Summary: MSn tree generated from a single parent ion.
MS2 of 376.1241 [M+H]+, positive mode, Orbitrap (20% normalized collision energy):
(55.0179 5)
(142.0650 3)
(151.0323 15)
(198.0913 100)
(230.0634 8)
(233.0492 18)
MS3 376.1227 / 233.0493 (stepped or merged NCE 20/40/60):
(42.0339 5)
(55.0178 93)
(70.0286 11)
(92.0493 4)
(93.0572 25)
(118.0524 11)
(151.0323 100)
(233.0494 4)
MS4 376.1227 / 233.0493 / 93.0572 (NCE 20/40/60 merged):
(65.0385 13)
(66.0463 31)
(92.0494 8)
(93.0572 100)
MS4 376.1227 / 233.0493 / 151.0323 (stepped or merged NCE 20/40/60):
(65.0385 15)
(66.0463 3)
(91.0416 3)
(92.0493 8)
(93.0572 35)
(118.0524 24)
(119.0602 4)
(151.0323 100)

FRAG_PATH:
C20H18N5OS+, minus C10H9N gives C10H9N4OS+
1. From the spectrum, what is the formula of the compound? C20H17N5OS
2. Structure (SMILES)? O=C(CCSc1nnnn1-c1ccccc1)Nc1cccc2ccccc12
